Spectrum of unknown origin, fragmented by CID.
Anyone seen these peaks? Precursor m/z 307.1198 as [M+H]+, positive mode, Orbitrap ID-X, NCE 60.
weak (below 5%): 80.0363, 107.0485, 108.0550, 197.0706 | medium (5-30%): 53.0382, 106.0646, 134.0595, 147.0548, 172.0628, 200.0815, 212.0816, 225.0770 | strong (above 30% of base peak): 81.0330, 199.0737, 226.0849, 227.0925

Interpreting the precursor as [M+H]+ gives M = 307.1198 - 1.0073, i.e. 306.1125 Da.
Mass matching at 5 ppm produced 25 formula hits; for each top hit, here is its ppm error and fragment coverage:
C14H15FN4O3 -1.0 ppm, 100%
C8H16FN8O2P +2.4 ppm, 100%
C15H19N2O3P -2.6 ppm, 99%
C17H14N4O2 +2.8 ppm, 100%
C9H18N6O4S +4.9 ppm, 98%
Candidate C17H14N4O2 preferred (+2.8 ppm, RDBE 13); candidates such as C14H15FN4O3 achieve the same coverage only with more heteroatom kinds.
Fragment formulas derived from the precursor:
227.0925 C12H11N4O+, loss of C5H4O
225.0770 C12H9N4O+, loss of C5H6O
212.0816 C12H10N3O+, loss of C5H5NO
81.0330 C5H5O+, loss of C12H10N4O
53.0382 C4H5+, loss of C13H10N4O2
Structural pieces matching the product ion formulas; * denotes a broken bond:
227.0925 *Nc1ccc2ncc(-c3ccc(O)cc3)n2n1
225.0770 *Nc1ccc2ncc(-c3ccc(O)cc3)n2n1
212.0816 *c1ccc2ncc(-c3ccc(O)cc3)n2n1
81.0330 *Cc1ccco1
Answer: IRAK inhibitor 2; C17H14N4O2; Oc1ccc(-c2cnc3ccc(NCc4ccco4)nn23)cc1
